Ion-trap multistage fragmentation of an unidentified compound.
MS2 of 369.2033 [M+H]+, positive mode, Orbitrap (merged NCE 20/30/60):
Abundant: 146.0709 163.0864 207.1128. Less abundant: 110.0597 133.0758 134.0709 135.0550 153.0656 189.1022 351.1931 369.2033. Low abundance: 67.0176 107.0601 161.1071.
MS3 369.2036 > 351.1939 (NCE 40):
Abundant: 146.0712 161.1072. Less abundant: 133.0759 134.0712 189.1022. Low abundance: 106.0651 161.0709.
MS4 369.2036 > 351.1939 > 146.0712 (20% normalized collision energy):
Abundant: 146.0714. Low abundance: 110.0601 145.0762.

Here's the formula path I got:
C19H25N6O2+ -(H2O)-> C19H23N6O+ -(C11H15N3O)-> C8H8N3+
- What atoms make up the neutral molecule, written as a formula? C19H24N6O2
- SMILES: Cc1ccc2nnc(CNC(=O)c3c4c(nn3CC)C(C)OC(C)C4)n2c1
